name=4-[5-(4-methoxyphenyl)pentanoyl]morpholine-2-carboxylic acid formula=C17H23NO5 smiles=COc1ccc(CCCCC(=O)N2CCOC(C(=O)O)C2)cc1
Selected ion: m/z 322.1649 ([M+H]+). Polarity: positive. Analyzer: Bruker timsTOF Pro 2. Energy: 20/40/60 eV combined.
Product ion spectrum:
     peak_mz       I(rel)
     147.081          999
     132.066          879
      86.060          515
     191.107          463
     322.168          328
      91.054          314
     121.066          292
     104.064          130
     214.109           76
     163.109           71
     119.088           70
     115.055           60
      77.038           54
CCS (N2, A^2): 170.8
